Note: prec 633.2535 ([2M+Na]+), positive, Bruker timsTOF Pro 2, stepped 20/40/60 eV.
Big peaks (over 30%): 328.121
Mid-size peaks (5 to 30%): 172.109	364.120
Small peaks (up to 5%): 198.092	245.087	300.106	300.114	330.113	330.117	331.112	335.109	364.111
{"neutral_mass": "305.1310", "formula": "C14H19N5OS", "fragments": "328.121 C14H19N5NaOS+; 172.109 C10H15NNa+", "smiles": "n1nc(SCC(=O)Nc2ccccc2C(C)CC)n(C)n1"}
